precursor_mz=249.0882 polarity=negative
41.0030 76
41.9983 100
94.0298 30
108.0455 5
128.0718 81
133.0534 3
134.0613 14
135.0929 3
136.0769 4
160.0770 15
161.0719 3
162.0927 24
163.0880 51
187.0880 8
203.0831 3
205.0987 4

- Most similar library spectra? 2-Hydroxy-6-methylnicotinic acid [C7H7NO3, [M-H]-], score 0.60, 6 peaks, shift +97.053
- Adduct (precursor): [M-H]-
- Monoisotopic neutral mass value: 250.0954
- So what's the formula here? C12H14N2O4
- Which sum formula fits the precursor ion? C12H13N2O4-
- Peak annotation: 163.0880 C9H11N2O-; 128.0718 C6H10NO2-; 94.0298 C5H4NO-; 41.9983 CNO-; 41.0030 C2HO-
- Informative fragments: 41.9983 = cyanate
- Ring/double-bond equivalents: 7
- What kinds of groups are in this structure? carboxylic acid, amide, pyridine, piperidine
- In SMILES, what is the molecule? O=C(O)C1CCCCN1C(=O)c1ccc(=O)[nH]c1
- MS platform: Orbitrap ID-X
- CE: NCE 60%
